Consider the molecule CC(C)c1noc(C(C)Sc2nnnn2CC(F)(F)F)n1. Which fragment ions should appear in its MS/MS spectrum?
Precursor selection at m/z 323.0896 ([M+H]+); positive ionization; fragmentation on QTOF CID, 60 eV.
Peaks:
strong (>30%): 101.0175 74.0070
medium (5-30%): 141.9934 121.9878 110.0221 83.0112 [C2H2F3+] 72.9860 69.0090 [C2HN2O+]
weak (<5%): 125.0342 108.0804 86.0050 82.0542 [C4H6N2+] 71.9910 70.0673 69.0450 [C3H5N2+] 68.0509
Collision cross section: 163.8
